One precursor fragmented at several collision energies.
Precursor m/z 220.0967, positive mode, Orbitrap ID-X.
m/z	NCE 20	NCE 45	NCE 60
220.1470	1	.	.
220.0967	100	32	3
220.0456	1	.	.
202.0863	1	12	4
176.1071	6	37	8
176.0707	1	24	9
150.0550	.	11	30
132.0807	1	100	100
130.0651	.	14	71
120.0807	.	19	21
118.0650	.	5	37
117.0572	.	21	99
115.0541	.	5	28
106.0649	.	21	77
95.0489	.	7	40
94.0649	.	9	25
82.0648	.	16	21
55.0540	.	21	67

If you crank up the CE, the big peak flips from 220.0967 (C12H14NO3+) to 132.0807 (C9H10N+).
Selected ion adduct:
[M+H]+
Based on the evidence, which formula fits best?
C12H13NO3
Write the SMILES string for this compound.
C1CCCN(c2ccc(C(=O)O)cc2)C1=O
